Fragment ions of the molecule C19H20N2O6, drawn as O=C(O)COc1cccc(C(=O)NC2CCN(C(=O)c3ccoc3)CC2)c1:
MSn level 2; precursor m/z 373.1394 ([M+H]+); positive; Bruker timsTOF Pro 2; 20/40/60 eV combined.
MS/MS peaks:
93.034 5 C6H5O+
95.013 37 C5H3O2+
109.029 11 C6H5O2+
151.040 17 C8H7O3+
177.102 5 C10H13N2O+
178.087 12 C10H12NO2+
179.035 100 C9H7O4+
373.140 49 C19H21N2O6+
Ion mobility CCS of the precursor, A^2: 178.2
